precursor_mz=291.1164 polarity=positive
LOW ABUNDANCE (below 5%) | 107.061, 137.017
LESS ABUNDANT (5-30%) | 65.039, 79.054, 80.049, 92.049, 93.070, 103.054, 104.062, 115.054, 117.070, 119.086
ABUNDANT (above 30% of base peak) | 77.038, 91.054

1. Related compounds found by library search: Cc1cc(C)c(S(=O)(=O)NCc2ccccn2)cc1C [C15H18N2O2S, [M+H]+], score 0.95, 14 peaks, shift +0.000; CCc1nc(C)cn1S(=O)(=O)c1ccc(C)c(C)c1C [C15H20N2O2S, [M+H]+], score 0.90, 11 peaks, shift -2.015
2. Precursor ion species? [M+H]+
3. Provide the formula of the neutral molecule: C15H18N2O2S
4. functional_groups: sulfonamide; benzene ring; pyridine
5. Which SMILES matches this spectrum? Cc1ccc(S(=O)(=O)NCc2ccccn2)c(C)c1C
6. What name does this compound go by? 2,3,4-trimethyl-N-[(pyridin-2-yl)methyl]benzene-1-sulfonamide
7. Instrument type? Bruker timsTOF Pro 2
8. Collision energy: 60 eV
9. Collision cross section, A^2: 167.7
